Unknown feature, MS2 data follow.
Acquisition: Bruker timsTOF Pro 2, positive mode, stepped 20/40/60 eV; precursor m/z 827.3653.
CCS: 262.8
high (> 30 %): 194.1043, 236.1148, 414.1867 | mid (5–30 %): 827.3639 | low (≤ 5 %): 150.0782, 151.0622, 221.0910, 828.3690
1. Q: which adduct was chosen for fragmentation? [2M+H]+
2. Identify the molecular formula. C17H22F3N7O2
3. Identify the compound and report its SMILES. C(n1nc(C)c(C2COCCN2C(=O)c2nc3n(n2)CCCN3)c1C)C(F)(F)F
